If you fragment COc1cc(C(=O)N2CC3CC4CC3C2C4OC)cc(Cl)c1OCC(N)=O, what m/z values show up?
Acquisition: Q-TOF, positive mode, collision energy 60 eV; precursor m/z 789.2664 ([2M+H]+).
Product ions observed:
185.0005 | 12%; 242.0222 | 100%; 306.0890 | 4%; 363.1109 | 21%; 395.1374 | 31%
Collision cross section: 262.1
